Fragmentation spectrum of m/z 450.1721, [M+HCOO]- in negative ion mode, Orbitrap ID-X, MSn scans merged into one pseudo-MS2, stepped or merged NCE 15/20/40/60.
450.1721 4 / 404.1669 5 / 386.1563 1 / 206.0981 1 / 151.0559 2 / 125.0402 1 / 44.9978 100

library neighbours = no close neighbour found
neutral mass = 405.1752
formula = C22H25F2NO4
class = 1-benzopyrans
smiles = OC(CNCC(O)C1CCc2cc(F)ccc2O1)C1CCc2cc(F)ccc2O1
name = Levonebivolol
